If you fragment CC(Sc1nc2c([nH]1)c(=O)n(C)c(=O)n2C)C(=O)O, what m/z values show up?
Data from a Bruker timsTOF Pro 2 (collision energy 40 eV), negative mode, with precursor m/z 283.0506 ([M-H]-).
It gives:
strong (>30%): 153.001 164.033 196.006 210.022 211.030
medium (5-30%): 95.979 122.036 137.023 179.058
weak (<5%): 96.987 126.013 194.996 195.051
